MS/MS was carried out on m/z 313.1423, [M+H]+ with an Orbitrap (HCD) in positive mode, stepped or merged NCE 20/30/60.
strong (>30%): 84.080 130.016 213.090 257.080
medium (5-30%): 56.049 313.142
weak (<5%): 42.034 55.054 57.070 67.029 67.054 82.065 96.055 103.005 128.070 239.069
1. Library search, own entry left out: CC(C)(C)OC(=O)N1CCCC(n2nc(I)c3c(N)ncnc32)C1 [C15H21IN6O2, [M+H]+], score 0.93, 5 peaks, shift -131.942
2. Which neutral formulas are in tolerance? C14H21ClN4O2 (-0.9 ppm), C12H17FN6O3 (+1.3 ppm), C11H24N2O6S (-1.6 ppm), C19H20O4 (-3.6 ppm); 20 CHNOPSFCl formulas within 5 ppm
3. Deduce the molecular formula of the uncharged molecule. C14H21ClN4O2
4. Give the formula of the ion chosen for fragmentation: C14H22ClN4O2+
5. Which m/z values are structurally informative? 84.080 = tetrahydropyridinium (piperidine type), 57.070 = butyl cation
6. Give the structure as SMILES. CC(C)(C)OC(=O)N1CCC(Nc2cc(Cl)ncn2)CC1
